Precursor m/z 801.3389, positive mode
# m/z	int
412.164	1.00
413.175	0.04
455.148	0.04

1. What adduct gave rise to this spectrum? [2M+Na]+
2. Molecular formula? C23H23N3O3
3. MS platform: Bruker timsTOF Pro 2
4. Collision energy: 20 eV
5. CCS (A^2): 277.3
